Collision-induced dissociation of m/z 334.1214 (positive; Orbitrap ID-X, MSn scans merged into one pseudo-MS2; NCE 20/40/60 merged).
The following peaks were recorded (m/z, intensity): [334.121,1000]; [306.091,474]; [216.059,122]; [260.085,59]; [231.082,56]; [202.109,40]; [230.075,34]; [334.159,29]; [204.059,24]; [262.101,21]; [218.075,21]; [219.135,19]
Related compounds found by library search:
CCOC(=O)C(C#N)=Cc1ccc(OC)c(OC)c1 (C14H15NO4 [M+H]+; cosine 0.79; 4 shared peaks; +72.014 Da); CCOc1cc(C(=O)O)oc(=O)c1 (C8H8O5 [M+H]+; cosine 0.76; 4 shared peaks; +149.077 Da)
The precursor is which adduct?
[M+H]+
What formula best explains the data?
C16H19N3O3S
Which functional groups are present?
ester; morpholine; thiophene; pyrimidine
Which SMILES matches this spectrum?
O=C(OCC)C1CCc2sc3ncnc(N4CCOCC4)c3c21
